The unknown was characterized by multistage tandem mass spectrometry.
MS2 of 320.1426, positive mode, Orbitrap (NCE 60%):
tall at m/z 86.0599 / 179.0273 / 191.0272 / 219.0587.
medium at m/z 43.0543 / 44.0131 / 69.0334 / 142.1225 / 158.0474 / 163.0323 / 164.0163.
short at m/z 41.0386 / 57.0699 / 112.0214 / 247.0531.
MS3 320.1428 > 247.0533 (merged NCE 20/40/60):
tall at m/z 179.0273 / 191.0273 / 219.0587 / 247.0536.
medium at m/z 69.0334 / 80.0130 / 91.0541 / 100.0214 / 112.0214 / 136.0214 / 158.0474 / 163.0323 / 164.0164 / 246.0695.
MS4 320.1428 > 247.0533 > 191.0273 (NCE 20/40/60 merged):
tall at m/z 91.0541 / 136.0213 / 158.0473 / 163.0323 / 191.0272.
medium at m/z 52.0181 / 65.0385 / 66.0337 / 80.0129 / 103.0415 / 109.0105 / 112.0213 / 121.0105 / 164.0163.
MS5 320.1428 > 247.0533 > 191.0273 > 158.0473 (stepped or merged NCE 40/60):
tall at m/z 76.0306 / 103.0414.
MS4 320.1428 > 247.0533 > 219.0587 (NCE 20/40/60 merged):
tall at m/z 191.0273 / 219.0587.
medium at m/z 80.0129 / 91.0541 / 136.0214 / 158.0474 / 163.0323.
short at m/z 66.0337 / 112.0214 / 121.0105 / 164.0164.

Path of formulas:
C16H22N3O2S+ -(C4H11N)-> C12H11N2O2S+ -(C3H4O)-> C9H7N2OS+ -(HS)-> C9H6N2O+
C16H22N3O2S+ -(C4H11N)-> C12H11N2O2S+ -(CO)-> C11H11N2OS+
Q: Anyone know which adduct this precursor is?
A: [M+H]+
Q: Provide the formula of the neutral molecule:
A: C16H21N3O2S
Q: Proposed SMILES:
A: CCC(C)NC(=O)CCCn1nc(-c2cccs2)ccc1=O
